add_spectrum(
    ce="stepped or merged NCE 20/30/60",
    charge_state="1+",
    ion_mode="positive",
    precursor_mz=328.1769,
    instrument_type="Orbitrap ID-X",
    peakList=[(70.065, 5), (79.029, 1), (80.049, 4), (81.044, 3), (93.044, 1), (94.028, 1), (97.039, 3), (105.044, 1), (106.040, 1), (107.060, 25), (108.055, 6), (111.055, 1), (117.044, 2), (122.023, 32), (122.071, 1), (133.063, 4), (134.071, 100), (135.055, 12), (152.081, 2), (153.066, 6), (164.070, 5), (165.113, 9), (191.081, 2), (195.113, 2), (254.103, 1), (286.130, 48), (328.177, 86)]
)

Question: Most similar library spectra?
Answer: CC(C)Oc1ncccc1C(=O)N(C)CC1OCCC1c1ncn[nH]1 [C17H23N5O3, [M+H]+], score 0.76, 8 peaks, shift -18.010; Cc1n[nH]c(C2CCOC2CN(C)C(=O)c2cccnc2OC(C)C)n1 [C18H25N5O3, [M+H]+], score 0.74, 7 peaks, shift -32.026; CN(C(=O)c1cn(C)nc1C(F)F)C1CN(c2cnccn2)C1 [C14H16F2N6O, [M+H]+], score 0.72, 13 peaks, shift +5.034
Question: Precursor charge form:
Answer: [M+H]+
Question: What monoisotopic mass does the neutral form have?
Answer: 327.1695
Question: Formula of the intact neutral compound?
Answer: C17H21N5O2
Question: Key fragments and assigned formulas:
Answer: 286.130 C14H16N5O2+; 135.055 C7H7N2O+; 134.071 C7H8N3+; 122.023 C6H4NO2+; 107.060 C6H7N2+
Question: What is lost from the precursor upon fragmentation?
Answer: C3H6 (propene) to 286.130
Question: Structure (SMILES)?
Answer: CC(C)Oc1ccc(C(=O)N(C)C2CN(c3cnccn3)C2)cn1
